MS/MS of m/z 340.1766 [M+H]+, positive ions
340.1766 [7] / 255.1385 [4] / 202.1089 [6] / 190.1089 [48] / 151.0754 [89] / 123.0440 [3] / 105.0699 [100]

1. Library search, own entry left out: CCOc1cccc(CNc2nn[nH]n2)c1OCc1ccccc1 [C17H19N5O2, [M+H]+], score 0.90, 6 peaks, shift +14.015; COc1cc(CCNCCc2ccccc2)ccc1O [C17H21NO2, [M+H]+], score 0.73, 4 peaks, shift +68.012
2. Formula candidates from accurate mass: C18H21N5O2 (-0.6 ppm), C13H22ClN9 (+1.9 ppm), C15H30FNO2S2 (-2.6 ppm), C13H24F3N5S (-3.3 ppm), C15H27F2NO3S (+4.0 ppm); 16 CHNOPSFCl formulas within 5 ppm
3. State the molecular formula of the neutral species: C18H21N5O2
4. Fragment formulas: 255.1385 C17H19O2+; 202.1089 C10H12N5+; 190.1089 C9H12N5+; 151.0754 C9H11O2+; 105.0699 C8H9+
5. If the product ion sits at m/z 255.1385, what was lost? CH3N5
6. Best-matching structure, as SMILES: CCOc1cccc(CNc2nn[nH]n2)c1OCc1ccc(C)cc1
7. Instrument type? Orbitrap ID-X
8. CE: NCE 20%
